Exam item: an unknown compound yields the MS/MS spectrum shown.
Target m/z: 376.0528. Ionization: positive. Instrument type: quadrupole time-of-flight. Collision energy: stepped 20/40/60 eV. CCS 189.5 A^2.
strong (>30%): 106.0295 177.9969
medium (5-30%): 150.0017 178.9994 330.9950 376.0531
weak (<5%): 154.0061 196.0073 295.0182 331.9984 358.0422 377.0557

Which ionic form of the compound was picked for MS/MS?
[M+H]+
What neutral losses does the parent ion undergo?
C2H7N (dimethylamine or ethylamine) to 330.9950
Give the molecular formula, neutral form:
C17H14ClN3O3S
Candidate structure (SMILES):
CN(C)C(=O)c1ccc(Cl)c(NC(=O)c2csc(-c3ccco3)n2)c1
